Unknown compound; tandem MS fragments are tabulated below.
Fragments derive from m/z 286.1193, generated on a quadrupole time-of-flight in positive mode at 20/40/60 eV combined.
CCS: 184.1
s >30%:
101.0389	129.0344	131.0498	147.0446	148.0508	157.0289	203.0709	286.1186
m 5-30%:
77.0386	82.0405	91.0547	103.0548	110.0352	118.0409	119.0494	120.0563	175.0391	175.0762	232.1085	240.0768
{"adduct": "[M+H]+", "formula": "C15H15N3O3", "smiles": "CCOc1cccc2c1OCC(C(=O)Nc1cn[nH]c1)=C2"}
